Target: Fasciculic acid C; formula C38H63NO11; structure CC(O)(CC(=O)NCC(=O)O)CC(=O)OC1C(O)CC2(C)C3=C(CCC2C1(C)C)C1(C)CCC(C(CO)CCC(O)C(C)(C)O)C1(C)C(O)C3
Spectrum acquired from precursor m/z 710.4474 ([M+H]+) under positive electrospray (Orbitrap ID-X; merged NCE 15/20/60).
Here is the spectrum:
abundant (>30%): m/z 138.0548 [C7H8NO2+], 220.0822 [C8H14NO6+]
less abundant (5-30%): m/z 76.0391 [C2H6NO2+], 109.0282 [C6H5O2+], 166.0501 [C8H8NO3+], 184.0609 [C8H10NO4+], 202.0714 [C8H12NO5+], 419.3320, 437.3423 [C30H45O2+], 455.3528 [C30H47O3+]
low abundance (<5%): m/z 99.0439 [C5H7O2+], 156.0654 [C7H10NO3+]
